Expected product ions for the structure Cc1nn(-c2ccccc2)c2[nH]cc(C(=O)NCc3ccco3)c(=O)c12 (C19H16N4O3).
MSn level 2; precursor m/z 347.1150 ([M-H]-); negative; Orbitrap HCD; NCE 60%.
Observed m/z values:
96.0451|53%(C5H6NO-) 181.0533|8% 208.0518|8%(C12H6N3O-) 222.0676|8%(C13H8N3O-)
223.0754|8% 224.0832|100%(C13H10N3O-) 249.0788|13%(C14H9N4O-) 267.0894|10%(C14H11N4O2-)
